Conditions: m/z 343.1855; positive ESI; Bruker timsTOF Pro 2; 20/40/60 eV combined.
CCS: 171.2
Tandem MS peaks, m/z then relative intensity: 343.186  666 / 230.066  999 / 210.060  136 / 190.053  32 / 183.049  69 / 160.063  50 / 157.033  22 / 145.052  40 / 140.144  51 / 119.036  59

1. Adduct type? [M+H]+
2. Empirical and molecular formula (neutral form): C15H21F3N6
3. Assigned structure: CCC1CCCCN1CCNc1nc(C(F)(F)F)nc2[nH]cnc12
